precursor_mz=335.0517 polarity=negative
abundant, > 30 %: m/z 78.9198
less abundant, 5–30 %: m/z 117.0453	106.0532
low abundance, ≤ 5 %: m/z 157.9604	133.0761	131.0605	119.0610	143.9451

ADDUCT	[M-H]-
NEUTRAL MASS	336.0586
FORMULA	C14H17BrN4O
DIAGNOSTIC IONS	78.9198 = bromide
SMILES	Cn1cc(Br)cc1C(=O)N1CCCCC1c1ncc[nH]1
INSTRUMENT	Bruker timsTOF Pro 2
COLLISION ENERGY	60 eV
CCS	169.3
